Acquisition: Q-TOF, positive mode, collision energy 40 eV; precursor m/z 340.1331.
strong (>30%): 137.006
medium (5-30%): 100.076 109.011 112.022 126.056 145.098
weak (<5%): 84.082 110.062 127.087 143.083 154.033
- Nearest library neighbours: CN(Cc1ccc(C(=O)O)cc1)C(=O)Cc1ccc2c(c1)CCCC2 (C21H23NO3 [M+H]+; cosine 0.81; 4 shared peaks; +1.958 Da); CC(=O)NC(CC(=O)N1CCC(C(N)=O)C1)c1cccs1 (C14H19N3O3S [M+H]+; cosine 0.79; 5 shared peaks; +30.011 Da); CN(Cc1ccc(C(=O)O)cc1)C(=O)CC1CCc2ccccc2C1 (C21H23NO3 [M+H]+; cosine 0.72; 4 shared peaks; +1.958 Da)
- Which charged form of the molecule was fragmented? [M+H]+
- Monoisotopic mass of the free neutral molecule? 339.1253
- MolecularFormula: C15H21N3O4S
- Fragment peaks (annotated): 145.098 C6H13N2O2+, 137.006 C7H5OS+, 112.022 C5H6NS+, 109.011 C6H5S+, 100.076 C5H10NO+
- SMILES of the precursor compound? CC(=O)NC(CC(=O)N1CCCC(O)(C(N)=O)C1)c1cccs1
